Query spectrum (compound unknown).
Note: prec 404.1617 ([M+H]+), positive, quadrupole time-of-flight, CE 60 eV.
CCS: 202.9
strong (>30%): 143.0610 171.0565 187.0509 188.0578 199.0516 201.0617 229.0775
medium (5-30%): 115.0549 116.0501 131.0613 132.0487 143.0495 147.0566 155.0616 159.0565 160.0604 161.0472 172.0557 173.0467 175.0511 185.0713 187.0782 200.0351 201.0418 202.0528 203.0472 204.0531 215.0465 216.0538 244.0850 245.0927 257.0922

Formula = C23H21N3O4
Smiles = N#Cc1ccc(OCCCn2nc(-c3ccc4c(c3)OCCCO4)ccc2=O)cc1
